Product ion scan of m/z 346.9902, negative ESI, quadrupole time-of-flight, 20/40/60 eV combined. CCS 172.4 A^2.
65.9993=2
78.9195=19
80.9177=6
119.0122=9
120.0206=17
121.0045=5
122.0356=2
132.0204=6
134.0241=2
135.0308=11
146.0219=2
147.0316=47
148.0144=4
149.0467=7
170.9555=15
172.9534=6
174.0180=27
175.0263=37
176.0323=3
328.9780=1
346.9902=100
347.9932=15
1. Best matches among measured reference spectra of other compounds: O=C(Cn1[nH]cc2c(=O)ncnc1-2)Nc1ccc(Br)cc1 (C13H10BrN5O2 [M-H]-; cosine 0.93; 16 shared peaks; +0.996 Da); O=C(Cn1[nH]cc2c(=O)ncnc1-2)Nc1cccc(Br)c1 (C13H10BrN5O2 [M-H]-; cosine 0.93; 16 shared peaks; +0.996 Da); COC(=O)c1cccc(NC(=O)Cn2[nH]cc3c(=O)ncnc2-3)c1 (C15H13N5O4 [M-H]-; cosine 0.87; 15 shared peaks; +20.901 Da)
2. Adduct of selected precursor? [M-H]-
3. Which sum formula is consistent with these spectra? C12H9BrN6O2
4. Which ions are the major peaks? 175.0263 C7H3N4O2-; 174.0180 C7H2N4O2-; 147.0316 C6H3N4O-; 120.0206 C5H2N3O-; 78.9195 Br-
5. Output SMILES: O=C(Cn1[nH]cc2c(=O)ncnc1-2)Nc1ccc(Br)cn1
6. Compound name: N-(5-bromopyridin-2-yl)-2-{4-oxo-1H,2H,4H-pyrazolo[3,4-d]pyrimidin-1-yl}acetamide
